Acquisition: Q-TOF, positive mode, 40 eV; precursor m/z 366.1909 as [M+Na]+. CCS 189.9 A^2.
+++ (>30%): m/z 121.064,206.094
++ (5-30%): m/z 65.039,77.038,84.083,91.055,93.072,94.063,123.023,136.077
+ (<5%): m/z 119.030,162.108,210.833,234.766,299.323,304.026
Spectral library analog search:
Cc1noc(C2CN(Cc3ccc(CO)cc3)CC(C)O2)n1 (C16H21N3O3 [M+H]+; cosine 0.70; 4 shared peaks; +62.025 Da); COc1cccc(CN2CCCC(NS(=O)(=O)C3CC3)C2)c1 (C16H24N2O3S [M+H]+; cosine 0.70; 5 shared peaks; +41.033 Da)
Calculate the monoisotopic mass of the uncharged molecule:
343.2008
Write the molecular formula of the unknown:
C18H25N5O2
Which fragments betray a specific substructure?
91.055 = benzyl/tropylium, 77.038 = phenyl
Which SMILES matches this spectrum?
c1ccc(OC)c(Cn2nnnc2N2CCOCC(C3CCC3)C2)c1
